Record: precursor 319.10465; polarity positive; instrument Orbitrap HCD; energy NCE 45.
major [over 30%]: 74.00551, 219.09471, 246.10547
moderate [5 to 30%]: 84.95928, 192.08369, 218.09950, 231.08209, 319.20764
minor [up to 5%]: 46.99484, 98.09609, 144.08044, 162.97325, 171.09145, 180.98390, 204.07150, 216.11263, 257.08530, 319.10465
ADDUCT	[M+H]+
NEUTRAL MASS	318.0973
PRECURSOR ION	C15H19N4S2+
FORMULA	C15H18N4S2
SMILES	CSc1nncc(-c2cc3c(c(SC)n2)CCCCC3)n1
